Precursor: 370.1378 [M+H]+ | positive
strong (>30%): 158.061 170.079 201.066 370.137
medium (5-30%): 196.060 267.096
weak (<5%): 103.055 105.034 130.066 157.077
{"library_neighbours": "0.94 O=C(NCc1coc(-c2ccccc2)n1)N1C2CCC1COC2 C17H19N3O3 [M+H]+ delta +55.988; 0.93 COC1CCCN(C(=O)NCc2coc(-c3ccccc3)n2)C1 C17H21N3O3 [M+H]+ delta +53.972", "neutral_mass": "369.1300", "candidate_formulas": "C17H18F3N3O3 (+1.3 ppm), C11H20FN5O8 (+2.5 ppm), C16H23ClF3NO3 (-3.6 ppm), C13H14F3N9O (+8.6 ppm), C22H18F3NO (-9.6 ppm); 94 CHNOPSFCl formulas within 10 ppm", "formula": "C17H18F3N3O3", "precursor_ion": "C17H19F3N3O3+", "fragments": "196.060 C7H9F3NO2+, 170.079 C6H11F3NO+, 158.061 C7H9FNO2+", "rdbe": "9", "smiles": "c1ccc(-c2nc(CNC(=O)N3CC(CO)C(C(F)(F)F)C3)co2)cc1", "instrument": "Bruker timsTOF Pro 2", "collision_energy": "20 eV", "ccs": "183.8"}
